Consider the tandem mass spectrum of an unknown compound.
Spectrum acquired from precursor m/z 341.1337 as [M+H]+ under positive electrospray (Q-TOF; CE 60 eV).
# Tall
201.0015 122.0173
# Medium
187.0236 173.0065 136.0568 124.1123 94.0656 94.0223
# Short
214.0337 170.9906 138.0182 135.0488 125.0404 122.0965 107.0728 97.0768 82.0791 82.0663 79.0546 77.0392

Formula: C16H21FN2O3S
SMILES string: CC1CC(NC(=O)c2cc(S(C)(=O)=O)ccc2F)CN1C1CC1
